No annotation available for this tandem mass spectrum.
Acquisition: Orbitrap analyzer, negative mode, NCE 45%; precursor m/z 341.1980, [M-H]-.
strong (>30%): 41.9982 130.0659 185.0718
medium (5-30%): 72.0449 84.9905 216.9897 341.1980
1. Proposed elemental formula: C19H26N4O2
2. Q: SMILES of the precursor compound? c1(CCNC(=O)N2CCC(N(C)C(C)=O)CC2)cccc2[nH]ccc12
